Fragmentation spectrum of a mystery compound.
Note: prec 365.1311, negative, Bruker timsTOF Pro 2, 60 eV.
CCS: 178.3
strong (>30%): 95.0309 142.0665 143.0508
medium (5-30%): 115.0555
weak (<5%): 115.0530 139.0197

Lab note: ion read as [M-H]-, so M = 365.1311 + 1.0073 = 366.1384 Da.
Within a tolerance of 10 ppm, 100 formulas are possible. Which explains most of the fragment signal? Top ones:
C12H21F2N6O3P +0.8 ppm, 100%
C21H19FN2O3 +1.1 ppm, 100%
C18H20F2N2O4 -2.0 ppm, 100%
C11H17F3N8O3 +2.2 ppm, 100%
C11H20F2N8O2S -3.9 ppm, 100%
C18H20F2N2O4 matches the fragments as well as C21H19FN2O3; still, the formula is C21H19FN2O3 (+1.1 ppm, RDBE 13).
Working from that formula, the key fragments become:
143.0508 C10H7O-, loss of C11H11FN2O2
115.0555 C9H7-, loss of C12H11FN2O3
95.0309 C6H4F-, loss of C15H14N2O3
Bond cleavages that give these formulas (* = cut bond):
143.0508 *Oc1ccc2ccccc2c1
95.0309 *c1ccc(F)cc1
This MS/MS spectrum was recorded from c1cc2ccccc2cc1OCC(=O)NCCNC(=O)c1ccc(F)cc1, which has the formula C21H19FN2O3.
